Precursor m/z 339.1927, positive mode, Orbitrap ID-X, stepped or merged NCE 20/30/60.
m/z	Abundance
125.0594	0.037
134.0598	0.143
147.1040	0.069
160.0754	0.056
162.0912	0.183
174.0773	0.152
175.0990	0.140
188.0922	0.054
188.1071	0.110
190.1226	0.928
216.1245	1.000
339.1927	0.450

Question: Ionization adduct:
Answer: [M+H]+
Question: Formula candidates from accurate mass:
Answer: C18H22N6O (-0.3 ppm), C10H26N8O3S (+1.7 ppm), C17H32ClFOS (+2.3 ppm), C13H22F4N6 (+3.6 ppm), C17H26F4O2 (-4.3 ppm); 19 CHNOPSFCl formulas within 5 ppm
Question: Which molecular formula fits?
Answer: C18H22N6O
Question: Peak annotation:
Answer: 216.1245 C11H14N5+; 190.1226 C12H16NO+; 174.0773 C8H8N5+; 162.0912 C10H12NO+; 134.0598 C8H8NO+
Question: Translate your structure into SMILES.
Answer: COc1cccc(N2CCCC(Nc3ncnc4c3cnn4C)C2)c1
